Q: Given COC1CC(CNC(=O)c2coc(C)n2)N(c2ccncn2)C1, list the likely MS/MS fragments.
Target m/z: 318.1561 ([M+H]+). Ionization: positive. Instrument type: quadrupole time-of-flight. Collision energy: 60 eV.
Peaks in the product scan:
79.030 (8), 80.037 (7), 80.050 (7), 82.029 (6), 82.066 (11), 108.056 (19), 110.024 (43), 120.056 (100), 132.056 (10), 133.076 (9), 136.051 (7), 137.059 (9), 146.072 (8), 160.088 (28), 192.114 (6)
CCS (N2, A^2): 173.9
